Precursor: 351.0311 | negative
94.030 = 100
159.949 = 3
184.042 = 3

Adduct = [M-H]-
Neutral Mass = 352.0381
Candidate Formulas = C16H14Cl2N2O3 (+0.6 ppm), C14H18ClFO3S2 (+3.9 ppm), C15H10F6OS (+7.7 ppm), C16H13ClO7 (+9.6 ppm); 153 CHNOPSFCl formulas within 10 ppm
Formula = C16H14Cl2N2O3
Fragments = 94.030 C5H4NO-
Name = 3,5-dichloro-2-[3-(pyridin-3-yloxy)pyrrolidine-1-carbonyl]phenol
Smiles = O=C(c1c(O)cc(Cl)cc1Cl)N1CCC(Oc2cccnc2)C1
Instrument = Bruker timsTOF Pro 2
Collision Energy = 60 eV
Ccs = 176.9
